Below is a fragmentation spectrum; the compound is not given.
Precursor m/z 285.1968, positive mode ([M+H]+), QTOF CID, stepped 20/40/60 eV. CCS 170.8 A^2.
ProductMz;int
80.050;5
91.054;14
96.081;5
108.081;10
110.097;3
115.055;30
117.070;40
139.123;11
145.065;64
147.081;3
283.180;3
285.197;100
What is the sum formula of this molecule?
C18H24N2O
Canonical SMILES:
O=C(c1cccc2c1CCC2)N1CCCC2(CCNC2)C1
